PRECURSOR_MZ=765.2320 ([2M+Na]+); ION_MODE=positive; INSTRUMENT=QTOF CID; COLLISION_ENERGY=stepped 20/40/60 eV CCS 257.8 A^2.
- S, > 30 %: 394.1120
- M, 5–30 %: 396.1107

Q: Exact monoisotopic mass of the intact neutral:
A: 371.1216
Q: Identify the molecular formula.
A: C18H18FN5OS
